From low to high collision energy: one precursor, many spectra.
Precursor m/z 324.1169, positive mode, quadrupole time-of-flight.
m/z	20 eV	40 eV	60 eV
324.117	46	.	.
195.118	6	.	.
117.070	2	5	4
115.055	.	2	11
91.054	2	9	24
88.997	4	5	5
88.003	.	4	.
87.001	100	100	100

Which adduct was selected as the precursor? [M+H]+. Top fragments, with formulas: 115.055 C9H7+; 91.054 C7H7+; 87.001 C2H3N2S+. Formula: C18H17N3OS. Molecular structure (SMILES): CC(NC(=O)c1cnns1)C(c1ccccc1)c1ccccc1.
